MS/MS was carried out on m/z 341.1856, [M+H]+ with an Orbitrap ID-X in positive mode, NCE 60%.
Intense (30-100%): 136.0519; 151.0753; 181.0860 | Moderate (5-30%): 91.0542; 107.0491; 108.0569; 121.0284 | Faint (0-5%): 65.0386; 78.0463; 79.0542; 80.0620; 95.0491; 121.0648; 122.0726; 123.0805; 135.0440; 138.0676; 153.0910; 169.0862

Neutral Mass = 340.1787
Fragments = 181.0860 C10H13O3+, 151.0753 C9H11O2+, 136.0519 C8H8O2+, 108.0569 C7H8O+, 91.0542 C7H7+
Diagnostic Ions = 107.0491 = hydroxybenzyl; 91.0542 = benzyl/tropylium
Formula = C20H24N2O3
Smiles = COc1cc(OC)c(OC)cc1CNCCc1c[nH]c2ccccc12
